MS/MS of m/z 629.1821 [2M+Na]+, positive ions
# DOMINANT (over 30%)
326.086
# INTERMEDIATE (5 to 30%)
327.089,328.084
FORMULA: C13H21NO3S2
FRAGMENTS: 326.086 C13H21NNaO3S2+
INSTRUMENT: Bruker timsTOF Pro 2
COLLISION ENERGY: 40 eV
CCS: 248.3
